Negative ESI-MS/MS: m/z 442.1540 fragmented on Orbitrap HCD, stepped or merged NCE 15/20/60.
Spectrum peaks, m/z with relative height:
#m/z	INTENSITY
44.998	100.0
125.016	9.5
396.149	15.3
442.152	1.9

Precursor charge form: [M+HCOO]-
Candidate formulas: C13H26ClFN7O2P (0.0 ppm), C22H24ClN3O2 (+0.2 ppm), C9H23ClF3N9O3 (-1.6 ppm), C10H26F3N7O2S2 (+4.1 ppm), C23H19N5O2 (+4.8 ppm); 53 CHNOPSFCl formulas within 5 ppm
Which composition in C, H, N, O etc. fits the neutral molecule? C22H24ClN3O2
Label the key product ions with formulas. 396.149 C22H23ClN3O2-
Any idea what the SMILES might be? CN1C(=O)C2CCCCN2c2ccc(C(=O)NCCc3ccc(Cl)cc3)cc21
Substance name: N-[2-(4-CHLOROPHENYL)ETHYL]-5-METHYL-6-OXO-5H,6H,6AH,7H,8H,9H,10H-PYRIDO[1,2-A]QUINOXALINE-3-CARBOXAMIDE
